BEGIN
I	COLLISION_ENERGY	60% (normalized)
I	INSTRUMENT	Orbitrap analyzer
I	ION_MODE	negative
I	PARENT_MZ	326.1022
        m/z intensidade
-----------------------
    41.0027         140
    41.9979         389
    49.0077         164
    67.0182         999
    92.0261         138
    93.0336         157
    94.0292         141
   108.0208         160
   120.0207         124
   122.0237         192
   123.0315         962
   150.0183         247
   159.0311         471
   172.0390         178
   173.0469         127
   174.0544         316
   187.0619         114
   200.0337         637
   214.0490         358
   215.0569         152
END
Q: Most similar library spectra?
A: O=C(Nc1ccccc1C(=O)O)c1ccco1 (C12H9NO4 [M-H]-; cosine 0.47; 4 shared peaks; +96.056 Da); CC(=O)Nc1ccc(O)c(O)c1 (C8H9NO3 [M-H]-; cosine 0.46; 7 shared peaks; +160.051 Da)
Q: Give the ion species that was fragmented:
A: [M-H]-
Q: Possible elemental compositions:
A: C16H19F2NO2S (-3.0 ppm), C18H17NO5 (-3.7 ppm), C22H17NS (+4.0 ppm); 28 CHNOPSFCl formulas within 5 ppm
Q: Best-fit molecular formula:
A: C18H17NO5
Q: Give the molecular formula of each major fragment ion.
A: 214.0490 C12H8NO3-; 200.0337 C11H6NO3-; 174.0544 C10H8NO2-; 150.0183 C7H4NO3-; 123.0315 C6H5NO2-; 122.0237 C6H4NO2-; 67.0182 C4H3O-; 41.9979 CNO-
Q: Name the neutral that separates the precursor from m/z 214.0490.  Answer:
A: C6H8O2
Q: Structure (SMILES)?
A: C(NC(=O)c1ccc(OC)cc1)C(O)(c1ccoc1)c1ccco1
